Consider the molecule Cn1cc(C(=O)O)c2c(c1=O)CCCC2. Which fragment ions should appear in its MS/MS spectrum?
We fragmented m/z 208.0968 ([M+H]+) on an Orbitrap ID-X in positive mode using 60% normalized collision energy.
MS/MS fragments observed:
"m/e","Relative [%]","annotation"
"162.091","100","C10H12NO+"
"160.076","38","C10H10NO+"
"208.097","31","C11H14NO3+"
"91.054","27",""
"206.081","27",""
"132.081","22","C9H10N+"
"152.071","19","C8H10NO2+"
"188.071","19",""
"180.066","16","C9H10NO3+"
"134.096","14","C9H12N+"
"105.070","13",""
"108.081","13","C7H10N+"
"117.057","12","C8H7N+"
"103.054","12",""
"79.054","12",""
"42.034","12",""
"106.065","11","C7H8N+"
"180.102","9","C10H14NO2+"
"93.070","9",""
"147.068","8","C9H9NO+"
